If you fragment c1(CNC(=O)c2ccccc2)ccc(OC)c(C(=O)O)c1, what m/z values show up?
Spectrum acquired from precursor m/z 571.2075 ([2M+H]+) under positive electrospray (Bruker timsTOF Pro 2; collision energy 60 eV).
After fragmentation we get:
* 165.0554(100.0)
* 133.0285(32.6)
* 105.0340(21.3)
* 268.0973(6.6)
